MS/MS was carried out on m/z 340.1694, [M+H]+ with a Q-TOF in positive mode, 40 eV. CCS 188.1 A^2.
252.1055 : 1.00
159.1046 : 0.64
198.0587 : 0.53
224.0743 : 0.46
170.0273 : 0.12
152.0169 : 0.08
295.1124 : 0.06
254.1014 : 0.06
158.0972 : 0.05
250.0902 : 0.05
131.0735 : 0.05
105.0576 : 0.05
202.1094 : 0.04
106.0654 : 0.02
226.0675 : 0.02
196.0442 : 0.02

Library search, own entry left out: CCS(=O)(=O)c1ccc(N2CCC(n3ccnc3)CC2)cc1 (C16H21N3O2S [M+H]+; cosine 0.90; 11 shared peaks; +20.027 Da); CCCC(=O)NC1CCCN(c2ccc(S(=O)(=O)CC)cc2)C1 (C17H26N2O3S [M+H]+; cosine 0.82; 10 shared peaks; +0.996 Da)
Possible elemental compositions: C16H25N3O3S (+1.4 ppm), C16H23ClFN5 (-1.4 ppm), C19H21F4N (+3.3 ppm), C12H27ClN5O2P (+8.9 ppm); 41 CHNOPSFCl formulas within 10 ppm
Formula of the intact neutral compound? C16H25N3O3S
Loss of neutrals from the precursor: C2H7N (dimethylamine or ethylamine) to 295.1124
Give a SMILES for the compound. CCNC(=O)NC1CCN(c2ccc(S(=O)(=O)CC)cc2)CC1
